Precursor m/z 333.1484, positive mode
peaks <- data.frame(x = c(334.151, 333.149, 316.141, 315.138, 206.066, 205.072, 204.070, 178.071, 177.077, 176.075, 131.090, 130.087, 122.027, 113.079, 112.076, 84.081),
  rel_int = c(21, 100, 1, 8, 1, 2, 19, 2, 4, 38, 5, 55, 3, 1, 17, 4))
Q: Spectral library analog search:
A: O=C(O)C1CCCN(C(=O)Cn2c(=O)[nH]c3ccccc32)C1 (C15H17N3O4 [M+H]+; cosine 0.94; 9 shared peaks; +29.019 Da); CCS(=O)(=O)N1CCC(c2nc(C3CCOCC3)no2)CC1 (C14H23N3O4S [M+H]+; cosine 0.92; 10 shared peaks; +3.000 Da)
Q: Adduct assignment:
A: [M+H]+
Q: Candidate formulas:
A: C22H20O3 (-0.4 ppm), C14H24N2O5S (+1.6 ppm), C19H21FO4 (-3.8 ppm), C13H27Cl2FN2O2 (-6.7 ppm), C13H25N4O2PS (-7.4 ppm); 58 CHNOPSFCl formulas within 10 ppm
Q: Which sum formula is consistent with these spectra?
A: C14H24N2O5S
Q: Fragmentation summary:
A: 315.138 C14H23N2O4S+, 204.070 C8H14NO3S+, 176.075 C7H14NO2S+, 130.087 C6H12NO2+, 112.076 C6H10NO+
Q: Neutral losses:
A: H2O (water) to 315.138
Q: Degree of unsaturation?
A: 4
Q: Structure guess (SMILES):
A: C1CN(S(=O)(=O)CC)CCC1C(=O)N1CCCC(C(=O)O)C1
Q: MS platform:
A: Bruker timsTOF Pro 2
Q: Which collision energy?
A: 20 eV
Q: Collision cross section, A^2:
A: 171.1
